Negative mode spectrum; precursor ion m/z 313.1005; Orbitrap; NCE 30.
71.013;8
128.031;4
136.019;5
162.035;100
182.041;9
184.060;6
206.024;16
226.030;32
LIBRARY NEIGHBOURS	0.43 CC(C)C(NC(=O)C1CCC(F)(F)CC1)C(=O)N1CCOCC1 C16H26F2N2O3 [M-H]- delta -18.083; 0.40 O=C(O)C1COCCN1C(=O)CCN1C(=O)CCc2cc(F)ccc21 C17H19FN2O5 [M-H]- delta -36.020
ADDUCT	[M-H]-
CANDIDATE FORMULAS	C14H16F2N2O4 (-0.1 ppm), C9H22N4O4S2 (-1.5 ppm), C11H17F3N2O5 (-3.8 ppm); 26 CHNOPSFCl formulas within 5 ppm
FORMULA	C14H16F2N2O4
PRECURSOR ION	C14H15F2N2O4-
SMILES	O=C(CC(C(=O)O)N1CCOCC1)Nc1ccc(F)cc1F
